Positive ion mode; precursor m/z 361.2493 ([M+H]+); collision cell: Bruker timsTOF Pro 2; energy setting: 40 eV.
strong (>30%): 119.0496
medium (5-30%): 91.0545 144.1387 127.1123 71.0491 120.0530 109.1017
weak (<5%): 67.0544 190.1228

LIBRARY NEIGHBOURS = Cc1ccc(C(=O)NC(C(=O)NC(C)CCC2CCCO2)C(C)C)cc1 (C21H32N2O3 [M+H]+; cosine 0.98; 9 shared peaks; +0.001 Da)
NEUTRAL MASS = 360.2413
FORMULA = C21H32N2O3
FRAGMENTS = 144.1387 C8H18NO+; 127.1123 C8H15O+; 119.0496 C8H7O+; 109.1017 C8H13+; 91.0545 C7H7+; 71.0491 C4H7O+
RDBE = 7
GROUPS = amide; benzene ring
SMILES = Cc1ccccc1C(=O)NC(C(=O)NC(C)CCC1CCCO1)C(C)C
